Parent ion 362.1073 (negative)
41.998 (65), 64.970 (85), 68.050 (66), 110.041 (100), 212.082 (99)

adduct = [M+Cl]-
candidate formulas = C11H26N3O4PS (-0.8 ppm), C18H18FN3O2 (-1.2 ppm), C14H27Cl2NO3 (+3.4 ppm), C13H21F4N3S (-4.1 ppm), C15H19F2N3O3 (-4.7 ppm); 23 CHNOPSFCl formulas within 5 ppm
formula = C18H18FN3O2
fragments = 110.041 C6H5FN-; 68.050 C4H6N-; 41.998 CNO-
diagnostic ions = 41.998 = cyanate
smiles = O=C(Nc1cccc(F)c1)NC1CCCN(c2ccccc2)C1=O
instrument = Orbitrap ID-X
collision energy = 60% (normalized)
